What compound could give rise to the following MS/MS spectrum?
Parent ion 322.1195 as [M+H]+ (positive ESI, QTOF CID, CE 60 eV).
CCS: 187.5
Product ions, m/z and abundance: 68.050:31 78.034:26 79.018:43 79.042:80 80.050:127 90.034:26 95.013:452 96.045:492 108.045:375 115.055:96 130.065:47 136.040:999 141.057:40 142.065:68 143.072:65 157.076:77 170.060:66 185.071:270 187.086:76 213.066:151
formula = C18H15N3O3
smiles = Cn1cc(C(=O)Nc2cccc(Oc3ccncc3)c2)ccc1=O
